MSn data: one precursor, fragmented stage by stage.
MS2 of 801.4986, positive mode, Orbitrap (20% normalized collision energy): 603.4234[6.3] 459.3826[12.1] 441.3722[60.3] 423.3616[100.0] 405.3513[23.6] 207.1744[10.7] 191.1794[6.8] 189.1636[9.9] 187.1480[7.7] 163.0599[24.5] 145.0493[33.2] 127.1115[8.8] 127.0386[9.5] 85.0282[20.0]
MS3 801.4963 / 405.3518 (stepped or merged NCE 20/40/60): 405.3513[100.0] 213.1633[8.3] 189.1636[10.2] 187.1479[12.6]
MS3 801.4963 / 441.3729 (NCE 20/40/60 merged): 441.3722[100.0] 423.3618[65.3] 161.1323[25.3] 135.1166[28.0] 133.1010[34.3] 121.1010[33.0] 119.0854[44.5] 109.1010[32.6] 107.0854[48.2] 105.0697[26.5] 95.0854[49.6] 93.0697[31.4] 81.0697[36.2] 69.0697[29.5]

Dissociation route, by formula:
C42H73O14+, minus C12H28O14 gives C30H45+
C42H73O14+, minus C12H24O12 gives C30H49O2+
Q: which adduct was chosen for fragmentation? [M+H]+. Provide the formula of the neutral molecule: C42H72O14. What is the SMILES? CC(CCC(OC1OC(COC2OC(CO)C(O)C(O)C2O)C(O)C(O)C1O)C(C)(C)O)C1CCC2(C)C3CC=C4C(CCC(O)C4(C)C)C3(C)C(O)CC12C. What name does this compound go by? Mogroside IIA1.
